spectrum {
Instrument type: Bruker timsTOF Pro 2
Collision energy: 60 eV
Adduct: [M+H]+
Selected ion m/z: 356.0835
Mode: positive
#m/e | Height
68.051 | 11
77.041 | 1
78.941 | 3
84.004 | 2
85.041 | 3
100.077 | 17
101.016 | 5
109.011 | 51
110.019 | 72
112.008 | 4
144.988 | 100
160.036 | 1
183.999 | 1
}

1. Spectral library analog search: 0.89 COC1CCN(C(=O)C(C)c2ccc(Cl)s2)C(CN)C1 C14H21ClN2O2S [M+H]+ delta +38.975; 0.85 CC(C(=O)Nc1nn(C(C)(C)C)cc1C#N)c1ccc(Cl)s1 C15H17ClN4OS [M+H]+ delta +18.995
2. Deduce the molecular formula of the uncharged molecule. C15H18ClN3O3S
3. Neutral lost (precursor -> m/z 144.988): C9H13N3O3
4. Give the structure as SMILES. COC1CC(c2nnc(C)o2)N(C(=O)C(C)c2ccc(Cl)s2)C1
5. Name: 2-(5-chlorothiophen-2-yl)-1-[(2R,4R)-4-methoxy-2-(5-methyl-1,3,4-oxadiazol-2-yl)pyrrolidin-1-yl]propan-1-one
